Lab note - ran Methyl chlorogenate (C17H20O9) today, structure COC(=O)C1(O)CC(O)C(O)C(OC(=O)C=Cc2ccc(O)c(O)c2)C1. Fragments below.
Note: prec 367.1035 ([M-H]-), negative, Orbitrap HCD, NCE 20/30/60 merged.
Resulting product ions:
strong (> 30 %): 135.045 [C8H7O2-], 179.035 [C9H7O4-], 367.101. medium (5–30 %): 161.024 [C9H5O3-], 133.029 [C8H5O2-], 134.037 [C8H6O2-], 85.029 [C4H5O2-]. weak (≤ 5 %): 191.056 [C7H11O6-], 107.050 [C7H7O-].
